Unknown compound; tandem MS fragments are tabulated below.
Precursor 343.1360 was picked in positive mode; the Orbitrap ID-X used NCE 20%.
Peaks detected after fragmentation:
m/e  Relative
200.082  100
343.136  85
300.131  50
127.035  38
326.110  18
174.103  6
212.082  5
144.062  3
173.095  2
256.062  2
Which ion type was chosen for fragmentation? [M+H]+
Which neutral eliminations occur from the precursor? H3N (ammonia) to 326.110
Write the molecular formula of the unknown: C18H16F2N4O
SMILES: Cc1cc(NC(=O)NCc2ccc(F)c(F)c2)nn1-c1ccccc1
